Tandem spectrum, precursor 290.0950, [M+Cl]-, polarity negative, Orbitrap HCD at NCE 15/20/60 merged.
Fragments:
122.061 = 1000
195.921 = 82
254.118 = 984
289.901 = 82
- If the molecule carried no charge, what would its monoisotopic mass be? 255.1259
- Elemental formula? C16H17NO2
- Suggested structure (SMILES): Cc1ccc(O)c(NC(=O)CCc2ccccc2)c1
